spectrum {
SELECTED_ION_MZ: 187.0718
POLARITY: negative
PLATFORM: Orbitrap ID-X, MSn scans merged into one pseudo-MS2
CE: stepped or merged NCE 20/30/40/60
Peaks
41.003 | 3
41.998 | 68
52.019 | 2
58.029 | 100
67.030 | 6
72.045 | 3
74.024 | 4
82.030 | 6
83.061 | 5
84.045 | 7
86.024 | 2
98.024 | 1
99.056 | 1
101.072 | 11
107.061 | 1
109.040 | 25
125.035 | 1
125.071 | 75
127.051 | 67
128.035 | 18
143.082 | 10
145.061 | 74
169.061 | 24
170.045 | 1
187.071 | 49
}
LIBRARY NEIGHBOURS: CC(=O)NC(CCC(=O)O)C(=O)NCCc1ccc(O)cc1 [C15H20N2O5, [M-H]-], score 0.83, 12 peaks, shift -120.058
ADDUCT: [M-H]-
CANDIDATE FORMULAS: C7H12N2O4 (-3.4 ppm), C8H13FN2S (+3.9 ppm)
FORMULA: C7H12N2O4
PRECURSOR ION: C7H11N2O4-
NP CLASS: Amino acids and Peptides > Small peptides > Dipeptides
SMILES: CC(=O)NC(CCC(N)=O)C(=O)O
NAME: N-Acetyl-L-glutamine
